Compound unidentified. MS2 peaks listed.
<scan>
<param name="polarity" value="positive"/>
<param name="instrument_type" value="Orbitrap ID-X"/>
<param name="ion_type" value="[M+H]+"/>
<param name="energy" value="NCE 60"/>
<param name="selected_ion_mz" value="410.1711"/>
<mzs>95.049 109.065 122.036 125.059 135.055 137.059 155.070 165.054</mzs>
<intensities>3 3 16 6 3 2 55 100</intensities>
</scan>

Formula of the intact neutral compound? C22H23N3O5
Proposed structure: COc1ccc(-c2noc(C3CCCN3C(=O)c3c(OC)cccc3OC)n2)cc1
Title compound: 5-[1-(2,6-DIMETHOXYBENZOYL)PYRROLIDIN-2-YL]-3-(4-METHOXYPHENYL)-1,2,4-OXADIAZOLE
